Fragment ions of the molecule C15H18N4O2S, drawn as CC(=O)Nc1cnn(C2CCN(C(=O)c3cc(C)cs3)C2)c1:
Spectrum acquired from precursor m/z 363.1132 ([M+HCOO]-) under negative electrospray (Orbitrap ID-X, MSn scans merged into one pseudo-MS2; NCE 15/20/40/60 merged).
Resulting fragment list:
41.9983,"2" <CNO->; 44.9976,"100"; 95.0613,"3" <C5H7N2->; 108.0203,"16" <C4H2N3O->;
123.0437,"8" <C5H5N3O->; 124.0515,"13" <C5H6N3O->; 317.1076,"38" <C15H17N4O2S->
